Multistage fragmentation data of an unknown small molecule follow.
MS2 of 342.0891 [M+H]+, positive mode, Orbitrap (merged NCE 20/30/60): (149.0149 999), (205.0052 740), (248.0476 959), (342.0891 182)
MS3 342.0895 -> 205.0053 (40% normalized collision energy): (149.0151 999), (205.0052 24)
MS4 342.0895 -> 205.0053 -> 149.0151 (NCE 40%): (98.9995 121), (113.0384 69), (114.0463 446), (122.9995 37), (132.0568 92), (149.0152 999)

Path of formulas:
C19H17ClNO3+ -(C8H11NO)-> C11H6ClO2+ -(C2O2)-> C9H6Cl+
{"formula": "C19H16ClNO3", "smiles": "O=C(NCCOc1ccccc1)c1ccc(-c2ccc(Cl)cc2)o1"}
